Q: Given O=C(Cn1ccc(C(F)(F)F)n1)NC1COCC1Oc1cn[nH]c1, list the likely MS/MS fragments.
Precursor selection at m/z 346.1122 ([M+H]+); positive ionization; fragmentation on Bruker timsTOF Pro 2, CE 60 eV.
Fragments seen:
DOMINANT [over 30%]:
80.051, 149.033 [C5H4F3N2+]
INTERMEDIATE [5 to 30%]:
78.035, 79.030, 85.040 [C3H5N2O+], 95.062, 97.040, 99.036, 101.021, 102.016, 105.045 [C6H5N2+], 107.061, 117.026 [C4H3F2N2+], 123.056, 129.027, 138.046
Ion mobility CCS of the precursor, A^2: 168.8
